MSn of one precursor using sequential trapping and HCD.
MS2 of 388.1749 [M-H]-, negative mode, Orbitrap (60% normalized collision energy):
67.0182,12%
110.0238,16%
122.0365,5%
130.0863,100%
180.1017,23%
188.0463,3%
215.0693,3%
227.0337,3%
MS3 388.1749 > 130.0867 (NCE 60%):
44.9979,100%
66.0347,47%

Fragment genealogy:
C21H26NO6- -(C15H14O4)-> C6H12NO2-
Formula: C21H27NO6
Smiles: C(CC(C)C)(NC(=O)CCc1c(C)c2ccc(OC)c(C)c2oc1=O)C(=O)O
Name: EiM07-28543
